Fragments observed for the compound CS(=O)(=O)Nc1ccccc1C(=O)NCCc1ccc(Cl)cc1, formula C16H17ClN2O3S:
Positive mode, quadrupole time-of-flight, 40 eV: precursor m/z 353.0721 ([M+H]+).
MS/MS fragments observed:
91.0548	3	C7H7+
92.0266	8
103.0550	13	C8H7+
104.0501	19	C7H6N+
105.0580	41	C7H7N+
108.0454	3
116.0502	7	C8H6N+
119.0371	100
120.0447	46	C7H6NO+
126.0375	4	C6H8NS+
132.0449	22	C8H6NO+
133.0524	19
134.0604	39	C8H8NO+
136.0639	18	C7H8N2O+
138.0237	8
139.0313	79	C8H8Cl+
149.0479	10
150.0017	6	C7H4NOS+
156.0583	3	C8H11ClN+
198.0225	86	C8H8NO3S+
